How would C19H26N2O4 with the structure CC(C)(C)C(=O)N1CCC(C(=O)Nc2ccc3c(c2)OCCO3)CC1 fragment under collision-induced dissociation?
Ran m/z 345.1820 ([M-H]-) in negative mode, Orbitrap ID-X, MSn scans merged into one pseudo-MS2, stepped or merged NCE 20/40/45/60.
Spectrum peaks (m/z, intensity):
```
41.9983(383) [CNO-]
94.0298(249) [C5H4NO-]
100.0766(343) [C5H10NO-]
122.0247(390) [C6H4NO2-]
149.0117(659) [C7H3NO3-]
168.1392(364) [C10H18NO-]
317.1504(932) [C17H21N2O4-]
345.1820(1000) [C19H25N2O4-]
```
